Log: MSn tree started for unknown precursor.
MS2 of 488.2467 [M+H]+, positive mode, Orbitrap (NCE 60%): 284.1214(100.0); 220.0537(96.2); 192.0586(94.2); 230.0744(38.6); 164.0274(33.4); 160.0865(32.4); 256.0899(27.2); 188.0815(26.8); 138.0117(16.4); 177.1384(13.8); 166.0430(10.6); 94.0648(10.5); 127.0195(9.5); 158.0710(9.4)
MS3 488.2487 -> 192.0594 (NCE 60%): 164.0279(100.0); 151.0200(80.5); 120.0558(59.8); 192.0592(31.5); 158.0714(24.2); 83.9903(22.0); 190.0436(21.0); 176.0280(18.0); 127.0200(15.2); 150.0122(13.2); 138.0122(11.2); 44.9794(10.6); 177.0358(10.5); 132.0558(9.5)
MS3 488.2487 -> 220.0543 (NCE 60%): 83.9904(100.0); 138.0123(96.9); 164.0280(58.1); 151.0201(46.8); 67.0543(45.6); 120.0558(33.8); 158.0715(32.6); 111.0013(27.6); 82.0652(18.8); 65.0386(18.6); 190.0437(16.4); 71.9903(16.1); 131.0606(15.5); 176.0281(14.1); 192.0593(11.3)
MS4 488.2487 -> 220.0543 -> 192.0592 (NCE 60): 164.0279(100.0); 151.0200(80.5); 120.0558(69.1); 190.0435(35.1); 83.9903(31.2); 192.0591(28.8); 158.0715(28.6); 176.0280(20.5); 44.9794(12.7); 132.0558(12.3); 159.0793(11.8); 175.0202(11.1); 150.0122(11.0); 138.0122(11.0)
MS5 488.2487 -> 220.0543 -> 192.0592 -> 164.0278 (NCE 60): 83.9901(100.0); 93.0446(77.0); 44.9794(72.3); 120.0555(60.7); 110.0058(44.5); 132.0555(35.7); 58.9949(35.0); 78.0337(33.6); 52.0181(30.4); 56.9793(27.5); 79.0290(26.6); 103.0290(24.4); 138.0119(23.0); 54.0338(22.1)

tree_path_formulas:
C28H34N5OS+ -(C19H24N2O)-> C9H10N3S+
C28H34N5OS+ -(C18H24N2)-> C10H10N3OS+ -(CO)-> C9H10N3S+ -(C2H4)-> C7H6N3S+
Formula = C28H33N5OS
Smiles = Cc1ccc(Sc2nccnc2N2CCCC(C(=O)N3CCN(c4cccc(C)c4)CC3)C2)cc1
Name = 2-{3-[4-(3-METHYLPHENYL)PIPERAZINE-1-CARBONYL]PIPERIDIN-1-YL}-3-[(4-METHYLPHENYL)SULFANYL]PYRAZINE
